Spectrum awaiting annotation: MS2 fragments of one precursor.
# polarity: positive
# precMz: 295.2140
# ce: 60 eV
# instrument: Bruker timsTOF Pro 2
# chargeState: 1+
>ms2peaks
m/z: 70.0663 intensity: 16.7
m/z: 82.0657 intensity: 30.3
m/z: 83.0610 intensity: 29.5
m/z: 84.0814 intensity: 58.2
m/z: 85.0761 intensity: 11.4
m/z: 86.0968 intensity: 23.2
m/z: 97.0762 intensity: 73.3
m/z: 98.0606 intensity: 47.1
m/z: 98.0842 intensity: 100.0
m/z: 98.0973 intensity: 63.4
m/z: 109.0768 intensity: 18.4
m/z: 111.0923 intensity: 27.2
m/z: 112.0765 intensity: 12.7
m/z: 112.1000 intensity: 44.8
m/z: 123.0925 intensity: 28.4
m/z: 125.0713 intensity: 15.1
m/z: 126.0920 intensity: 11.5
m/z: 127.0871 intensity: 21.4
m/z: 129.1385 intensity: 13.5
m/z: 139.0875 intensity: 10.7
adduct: [M+H]+
neutral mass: 294.2056
precursor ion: C15H27N4O2+
fragments: 112.1000 C6H12N2+, 98.0973 C6H12N+, 98.0842 C5H10N2+, 98.0606 C5H8NO+, 97.0762 C5H9N2+, 84.0814 C5H10N+, 83.0610 C4H7N2+, 82.0657 C5H8N+
formula: C15H26N4O2
rdbe: 5
groups: amide, tertiary amine, piperazine, pyrazole
smiles: C1CN(C(=O)COc2c(C)nn(C)c2C)C(CC)CN1C
